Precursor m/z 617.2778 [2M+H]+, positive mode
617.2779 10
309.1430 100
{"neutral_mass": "308.1348", "formula": "C13H19F3N2O3", "instrument": "Bruker timsTOF Pro 2", "collision_energy": "20 eV", "ccs": "210.0"}
